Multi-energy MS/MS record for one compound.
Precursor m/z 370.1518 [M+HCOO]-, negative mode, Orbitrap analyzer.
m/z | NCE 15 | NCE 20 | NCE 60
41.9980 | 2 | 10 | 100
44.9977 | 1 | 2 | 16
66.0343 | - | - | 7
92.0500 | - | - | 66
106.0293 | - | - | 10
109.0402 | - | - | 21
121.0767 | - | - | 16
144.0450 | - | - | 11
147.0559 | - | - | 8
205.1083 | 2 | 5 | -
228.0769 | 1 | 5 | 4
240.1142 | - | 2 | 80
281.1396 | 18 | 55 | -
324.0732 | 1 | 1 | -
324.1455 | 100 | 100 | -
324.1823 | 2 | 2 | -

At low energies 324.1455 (C17H18N5O2-) dominates the spectrum; 41.9980 (CNO-) does so at high energies.
Q: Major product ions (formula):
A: 324.1455 C17H18N5O2-; 281.1396 C16H17N4O-; 144.0450 C9H6NO-; 109.0402 C5H5N2O-; 92.0500 C6H6N-; 41.9980 CNO-
Q: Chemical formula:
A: C17H19N5O2
Q: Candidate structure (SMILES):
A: CC1=C(C(=O)Nc2ccccc2)C(c2cn(C)nc2C)NC(=O)N1
